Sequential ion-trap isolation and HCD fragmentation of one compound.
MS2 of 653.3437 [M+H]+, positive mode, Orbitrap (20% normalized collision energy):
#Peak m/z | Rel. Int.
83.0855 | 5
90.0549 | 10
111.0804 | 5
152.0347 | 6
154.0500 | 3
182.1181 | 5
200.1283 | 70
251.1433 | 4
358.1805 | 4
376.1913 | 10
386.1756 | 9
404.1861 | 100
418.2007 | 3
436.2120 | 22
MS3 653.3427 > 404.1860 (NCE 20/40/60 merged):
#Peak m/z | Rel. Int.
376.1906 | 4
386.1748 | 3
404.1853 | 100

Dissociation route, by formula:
C36H49N2O9+ -(C11H23NO5)-> C25H26NO4+
Formula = C36H48N2O9
Smiles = COC1C=CC=CC=CCC(OC(=O)C(C)NC(=O)C2CCCCC2)C(C)C(O)C(C)=CCCC2=C(O)C(=O)C=C(NC(=O)C1)C2=O
Name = Hydroxymycotrienin A
